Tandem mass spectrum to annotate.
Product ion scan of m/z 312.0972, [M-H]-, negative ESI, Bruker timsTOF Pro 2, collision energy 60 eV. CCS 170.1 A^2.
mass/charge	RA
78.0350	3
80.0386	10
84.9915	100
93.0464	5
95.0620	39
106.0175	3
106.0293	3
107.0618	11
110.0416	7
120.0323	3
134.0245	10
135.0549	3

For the [M-H]- case the neutral comes to 312.0972 + 1.0073 = 313.1045 Da.
For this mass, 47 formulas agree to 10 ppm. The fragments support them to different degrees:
C7H14F3N9S -0.1 ppm, 100%
C9H12FN9O3 -0.8 ppm, 100%
C14H14F3N3O2 +2.1 ppm, 100%
C16H15N3O4 -5.7 ppm, 97%
C7H11F4N9O +7.1 ppm, 100%
Tie-break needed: C14H14F3N3O2 = C7H14F3N9S on fragment coverage. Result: C14H14F3N3O2 (+2.1 ppm, RDBE 8).
Main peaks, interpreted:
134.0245 C7H4NO2-, loss of C7H9F3N2
107.0618 C6H7N2-, loss of C8H6F3NO2
106.0293 C6H4NO-, loss of C8H9F3N2O
95.0620 C5H7N2-, loss of C9H6F3NO2
93.0464 C5H5N2-, loss of C9H8F3NO2
84.9915 CF3O-, loss of C13H13N3O
78.0350 C5H4N-, loss of C9H9F3N2O2
Explained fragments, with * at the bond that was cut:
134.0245 *Oc1ccc(NC(*)=O)cc1
107.0618 *Cn1ccnc1CC
106.0293 *Nc1ccc(O*)cc1
95.0620 *n1ccnc1CC
On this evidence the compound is 2-(2-ethyl-1H-imidazol-1-yl)-N-[4-(trifluoromethoxy)phenyl]acetamide (C14H14F3N3O2), SMILES CCc1nccn1CC(=O)Nc1ccc(OC(F)(F)F)cc1.
